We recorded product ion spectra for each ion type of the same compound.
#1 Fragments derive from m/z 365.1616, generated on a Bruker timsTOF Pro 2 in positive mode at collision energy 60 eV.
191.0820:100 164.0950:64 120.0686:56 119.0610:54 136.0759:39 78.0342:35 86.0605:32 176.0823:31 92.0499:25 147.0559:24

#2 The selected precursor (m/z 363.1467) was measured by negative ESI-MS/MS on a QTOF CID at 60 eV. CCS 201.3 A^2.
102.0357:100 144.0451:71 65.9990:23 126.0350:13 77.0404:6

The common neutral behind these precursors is 364.1543 from 365.1616 as [M+H]+, 364.1540 from 363.1467 as [M-H]-.
Best-fit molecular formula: C20H20N4O3. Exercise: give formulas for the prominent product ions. from the [M+H]+ precursor, 191.0820 C10H11N2O2+; 164.0950 C9H12N2O+; 120.0686 C7H8N2+; 119.0610 C7H7N2+; 78.0342 C5H4N+. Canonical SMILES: O=C(NCc1cc(-c2ccccc2)on1)c1ccc(N2CCOCC2)nc1.
